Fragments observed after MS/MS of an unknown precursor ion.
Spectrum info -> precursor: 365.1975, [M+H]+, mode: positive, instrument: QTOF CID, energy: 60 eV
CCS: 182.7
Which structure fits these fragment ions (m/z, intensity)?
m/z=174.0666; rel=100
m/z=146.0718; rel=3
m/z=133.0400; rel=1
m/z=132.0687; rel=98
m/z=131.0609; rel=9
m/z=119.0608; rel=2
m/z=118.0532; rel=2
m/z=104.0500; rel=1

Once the [M+H]+ adduct is accounted for, M = 365.1975 - 1.0073 = 364.1902 Da.
Accurate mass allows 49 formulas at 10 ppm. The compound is C21H24N4O2 (+0.8 ppm, 12 rings plus double bonds).
Consistent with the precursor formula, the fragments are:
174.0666 C9H8N3O+, loss of C12H17NO
132.0687 C8H8N2+, loss of C13H17N2O2
131.0609 C8H7N2+, loss of C13H18N2O2
Pieces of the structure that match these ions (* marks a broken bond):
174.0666 *C(=O)NCc1ccn2ccnc2c1
132.0687 *Cc1ccn2ccnc2c1
131.0609 *Cc1ccn2ccnc2c1
Answer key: N-({imidazo[1,2-a]pyridin-7-yl}methyl)-2-(2-phenylethyl)morpholine-4-carboxamide (C21H24N4O2); SMILES O=C(NCc1ccn2ccnc2c1)N1CCOC(CCc2ccccc2)C1
